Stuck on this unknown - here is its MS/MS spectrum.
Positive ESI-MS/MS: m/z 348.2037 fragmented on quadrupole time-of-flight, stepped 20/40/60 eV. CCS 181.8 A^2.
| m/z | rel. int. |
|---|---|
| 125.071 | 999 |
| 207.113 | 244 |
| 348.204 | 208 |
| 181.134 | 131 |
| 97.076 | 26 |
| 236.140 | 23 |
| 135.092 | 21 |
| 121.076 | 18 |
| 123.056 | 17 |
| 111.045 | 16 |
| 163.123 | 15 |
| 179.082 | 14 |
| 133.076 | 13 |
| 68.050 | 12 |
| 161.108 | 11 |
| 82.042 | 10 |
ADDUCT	[M+H]+
FORMULA	C17H25N5O3
SMILES	CCn1ccnc1C1OCCCC1C(=O)NCc1cn(C)nc1OC
